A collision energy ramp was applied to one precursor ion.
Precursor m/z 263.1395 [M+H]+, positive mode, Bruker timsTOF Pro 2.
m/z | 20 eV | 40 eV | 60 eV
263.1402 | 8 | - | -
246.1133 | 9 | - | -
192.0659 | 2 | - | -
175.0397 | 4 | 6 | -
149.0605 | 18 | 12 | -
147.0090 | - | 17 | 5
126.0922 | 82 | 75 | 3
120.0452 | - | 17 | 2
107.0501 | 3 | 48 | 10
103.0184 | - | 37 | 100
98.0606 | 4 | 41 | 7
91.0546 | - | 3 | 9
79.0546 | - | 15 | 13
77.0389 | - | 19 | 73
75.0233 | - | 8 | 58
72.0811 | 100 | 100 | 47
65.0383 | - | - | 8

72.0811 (C4H10N+) is most intense at low collision energy but is overtaken by 103.0184 (C7H3O+) at high collision energy.
- What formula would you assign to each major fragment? 149.0605 C9H9O2+, 126.0922 C7H12NO+, 120.0452 C7H6NO+, 107.0501 C7H7O+, 103.0184 C7H3O+, 98.0606 C5H8NO+, 79.0546 C6H7+, 77.0389 C6H5+
- Proposed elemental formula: C14H18N2O3
- What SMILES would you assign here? CN(C(=O)CCOc1ccc(C(N)=O)cc1)C1CC1
